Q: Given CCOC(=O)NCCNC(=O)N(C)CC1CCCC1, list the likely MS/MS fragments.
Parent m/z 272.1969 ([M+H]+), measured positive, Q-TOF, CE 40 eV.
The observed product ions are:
strong (over 30%)	83.087 [C6H11+]; 87.056 [C3H7N2O+]
medium (5 to 30%)	114.129 [C7H16N+]
weak (up to 5%)	81.071 [C6H9+]; 88.040 [C3H6NO2+]; 101.071 [C4H9N2O+]; 140.108 [C8H14NO+]; 183.150 [C10H19N2O+]
CCS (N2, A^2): 168.9
